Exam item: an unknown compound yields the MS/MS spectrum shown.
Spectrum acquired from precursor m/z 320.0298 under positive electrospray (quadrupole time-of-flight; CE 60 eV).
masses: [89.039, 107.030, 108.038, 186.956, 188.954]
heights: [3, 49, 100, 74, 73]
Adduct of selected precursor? [M+H]+
What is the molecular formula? C12H15BrFNO3
Enter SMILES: CN(Cc1cc(Br)ccc1F)CC(C)(O)C(=O)O
